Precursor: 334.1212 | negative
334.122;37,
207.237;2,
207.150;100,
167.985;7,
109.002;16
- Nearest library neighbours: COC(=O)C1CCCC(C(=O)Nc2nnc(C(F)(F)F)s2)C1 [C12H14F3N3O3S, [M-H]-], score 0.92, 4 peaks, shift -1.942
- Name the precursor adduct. [M-H]-
- Write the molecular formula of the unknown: C14H20F3N3OS
- Deduce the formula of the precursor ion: C14H19F3N3OS-
- Which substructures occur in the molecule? amide, trifluoromethyl
- Proposed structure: CC(C)(C)C1CCC(C(=O)Nc2nnc(C(F)(F)F)s2)CC1
- Instrument: Bruker timsTOF Pro 2
- Collision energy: 40 eV
- Collision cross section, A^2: 179.7
